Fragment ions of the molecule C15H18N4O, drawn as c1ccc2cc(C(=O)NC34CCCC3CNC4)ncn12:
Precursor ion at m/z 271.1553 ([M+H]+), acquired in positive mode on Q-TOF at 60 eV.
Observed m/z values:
77.0388=75 [C6H5+]  79.0545=55 [C6H7+]  81.0701=106 [C6H9+]  90.0342=322 [C6H4N+]  91.0543=63 [C7H7+]  93.0702=31 [C7H9+]  110.0972=68 [C7H12N+]  117.0453=1000 [C7H5N2+]  145.0405=106 [C8H5N2O+].
CCS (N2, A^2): 165.1
